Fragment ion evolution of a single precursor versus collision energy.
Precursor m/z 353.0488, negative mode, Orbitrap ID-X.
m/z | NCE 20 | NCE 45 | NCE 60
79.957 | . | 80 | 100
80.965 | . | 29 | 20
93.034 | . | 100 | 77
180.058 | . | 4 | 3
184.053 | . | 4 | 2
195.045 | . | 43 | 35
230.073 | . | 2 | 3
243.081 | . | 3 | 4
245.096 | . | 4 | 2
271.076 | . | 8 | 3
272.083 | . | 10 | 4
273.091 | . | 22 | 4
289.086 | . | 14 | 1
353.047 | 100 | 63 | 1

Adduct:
[M-H]-
What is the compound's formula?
C19H14O5S
Proposed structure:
O=C1C=CC(=C(c2ccc(O)cc2)c2ccccc2S(=O)(=O)O)C=C1
